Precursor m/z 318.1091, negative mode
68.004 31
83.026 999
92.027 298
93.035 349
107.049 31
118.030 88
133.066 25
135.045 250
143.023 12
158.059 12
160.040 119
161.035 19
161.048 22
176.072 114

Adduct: [M-H]-
Formula: C15H17N3O5
Groups: carboxylic acid, amide, benzene ring
Name: 2-(3-{[2-(5-methyl-1,2,4-oxadiazol-3-yl)propan-2-yl]carbamoyl}phenoxy)acetic acid
Smiles: Cc1nc(C(C)(C)NC(=O)c2cccc(OCC(=O)O)c2)no1
Instrument: Bruker timsTOF Pro 2
Collision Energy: 60 eV
Ccs: 172.5
